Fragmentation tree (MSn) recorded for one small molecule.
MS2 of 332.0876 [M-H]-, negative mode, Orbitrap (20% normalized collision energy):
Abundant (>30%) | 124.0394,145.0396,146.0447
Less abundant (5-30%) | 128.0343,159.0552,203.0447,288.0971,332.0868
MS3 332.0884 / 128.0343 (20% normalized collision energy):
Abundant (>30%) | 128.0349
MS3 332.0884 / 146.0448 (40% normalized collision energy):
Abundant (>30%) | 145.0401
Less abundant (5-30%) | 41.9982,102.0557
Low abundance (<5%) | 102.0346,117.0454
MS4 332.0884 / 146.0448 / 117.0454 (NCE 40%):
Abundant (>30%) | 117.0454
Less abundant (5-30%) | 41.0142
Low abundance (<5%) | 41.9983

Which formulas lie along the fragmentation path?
C15H14N3O6-, minus C10H8N2O3 gives C5H6NO3-
C15H14N3O6-, minus C10H6N2O2 gives C5H8NO4-
FORMULA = C15H15N3O6
SMILES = O=C(O)CCC(NC(=O)Cn1cnc2ccccc2c1=O)C(=O)O
